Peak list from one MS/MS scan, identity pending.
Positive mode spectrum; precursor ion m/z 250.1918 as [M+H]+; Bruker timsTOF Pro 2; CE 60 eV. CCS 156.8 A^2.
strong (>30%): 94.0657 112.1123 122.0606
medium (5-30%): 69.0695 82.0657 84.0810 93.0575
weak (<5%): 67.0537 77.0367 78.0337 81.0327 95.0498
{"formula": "C14H23N3O", "smiles": "Cc1ccc(O)c(CNCCN2CCCCC2)n1"}
